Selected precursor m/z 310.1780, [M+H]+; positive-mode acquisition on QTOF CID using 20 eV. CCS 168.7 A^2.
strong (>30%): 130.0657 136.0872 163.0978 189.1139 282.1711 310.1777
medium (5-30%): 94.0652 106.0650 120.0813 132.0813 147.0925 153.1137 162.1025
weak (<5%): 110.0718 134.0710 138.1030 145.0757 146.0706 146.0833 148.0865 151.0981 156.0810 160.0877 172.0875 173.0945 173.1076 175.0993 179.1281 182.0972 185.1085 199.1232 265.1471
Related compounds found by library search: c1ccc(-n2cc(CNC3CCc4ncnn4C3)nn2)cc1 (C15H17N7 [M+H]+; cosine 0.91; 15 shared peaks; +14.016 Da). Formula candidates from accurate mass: C16H19N7 (+1.7 ppm), C10H21F2N7O2 (-5.7 ppm), C9H24N7O3P (+9.4 ppm); 22 CHNOPSFCl formulas within 10 ppm. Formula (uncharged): C16H19N7. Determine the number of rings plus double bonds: 11. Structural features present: secondary amine, benzene ring. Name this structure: 2-methyl-N-[(1-phenyl-1H-1,2,3-triazol-4-yl)methyl]-5H,6H,7H,8H-[1,2,4]triazolo[1,5-a]pyridin-6-amine. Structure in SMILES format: Cc1nc2n(n1)CC(NCc1cn(-c3ccccc3)nn1)CC2.
